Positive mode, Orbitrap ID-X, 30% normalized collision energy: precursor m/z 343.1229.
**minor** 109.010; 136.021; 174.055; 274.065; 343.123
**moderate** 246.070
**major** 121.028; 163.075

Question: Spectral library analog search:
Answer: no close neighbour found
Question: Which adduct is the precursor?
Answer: [M+H]+
Question: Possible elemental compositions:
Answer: C17H18N4O2S (+1.7 ppm), C15H25Cl2FO3 (-2.5 ppm), C11H20F2N4O4S (-5.0 ppm); 34 CHNOPSFCl formulas within 5 ppm
Question: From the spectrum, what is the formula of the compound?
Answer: C17H18N4O2S
Question: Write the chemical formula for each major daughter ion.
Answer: 163.075 C10H11O2+, 121.028 C7H5O2+
Question: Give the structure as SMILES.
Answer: CC(C)Oc1ccc(C(=O)NCc2cn(-c3ccsc3)nn2)cc1
Question: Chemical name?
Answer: 4-(propan-2-yloxy)-N-{[1-(thiophen-3-yl)-1H-1,2,3-triazol-4-yl]methyl}benzamide
